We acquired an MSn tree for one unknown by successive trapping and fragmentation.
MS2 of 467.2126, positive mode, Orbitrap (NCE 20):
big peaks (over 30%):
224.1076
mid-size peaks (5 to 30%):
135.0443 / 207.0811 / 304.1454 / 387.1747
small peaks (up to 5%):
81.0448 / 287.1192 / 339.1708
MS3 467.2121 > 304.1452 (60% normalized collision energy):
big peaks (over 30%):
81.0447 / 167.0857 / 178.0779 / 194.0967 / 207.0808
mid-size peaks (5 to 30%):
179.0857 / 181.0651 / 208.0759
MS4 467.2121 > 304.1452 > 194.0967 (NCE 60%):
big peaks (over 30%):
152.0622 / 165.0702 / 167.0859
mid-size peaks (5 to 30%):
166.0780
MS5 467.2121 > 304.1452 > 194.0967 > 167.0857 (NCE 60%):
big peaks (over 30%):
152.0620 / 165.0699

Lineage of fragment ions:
C25H31N4O3S+ -(C6H13NO2S)-> C19H18N3O+ -(C5H6N2O)-> C14H12N+ -(CHN)-> C13H11+
Which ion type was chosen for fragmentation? [M+H]+. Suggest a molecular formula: C25H30N4O3S. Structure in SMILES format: [nH]1cncc1CNCc1ccc(C(=O)NC(CCSC)C(=O)OC)c(-c2ccccc2C)c1.
